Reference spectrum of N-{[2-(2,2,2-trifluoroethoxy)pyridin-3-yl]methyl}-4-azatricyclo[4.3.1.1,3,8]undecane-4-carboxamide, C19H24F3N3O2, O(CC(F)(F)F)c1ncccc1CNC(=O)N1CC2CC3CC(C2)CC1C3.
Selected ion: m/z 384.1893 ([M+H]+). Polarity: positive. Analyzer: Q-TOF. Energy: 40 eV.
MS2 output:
**below 5%** 67.054; 91.055; 92.050; 133.101 [C10H13+]
**5-30%** 79.055 [C6H7+]; 93.070; 107.086; 121.102; 150.129; 190.048 [C8H7F3NO+]; 384.190 [C19H25F3N3O2+]
**above 30% of base peak** 135.118; 152.144 [C10H18N+]; 178.124
